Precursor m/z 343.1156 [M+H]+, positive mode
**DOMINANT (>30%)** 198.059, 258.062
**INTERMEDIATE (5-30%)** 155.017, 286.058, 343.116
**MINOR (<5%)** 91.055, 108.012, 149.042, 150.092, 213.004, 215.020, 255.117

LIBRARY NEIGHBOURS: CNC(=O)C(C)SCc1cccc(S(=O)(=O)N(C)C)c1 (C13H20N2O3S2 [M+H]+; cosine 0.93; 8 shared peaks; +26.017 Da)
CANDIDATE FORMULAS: C9H19ClF4N4O3 (+0.4 ppm), C8H11F5N10 (-1.5 ppm), C13H22ClF2N2O2P (+2.3 ppm), C15H22N2O3S2 (+3.3 ppm); 83 CHNOPSFCl formulas within 10 ppm
FORMULA: C15H22N2O3S2
FRAGMENTS: 286.058 C12H16NO3S2+; 258.062 C11H16NO2S2+; 198.059 C9H12NO2S+; 155.017 C7H7O2S+; 91.055 C7H7+
SMILES: CC(SCc1cccc(S(=O)(=O)N(C)C)c1)C(=O)NC1CC1
INSTRUMENT: Bruker timsTOF Pro 2
COLLISION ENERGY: 20 eV
CCS: 170.6
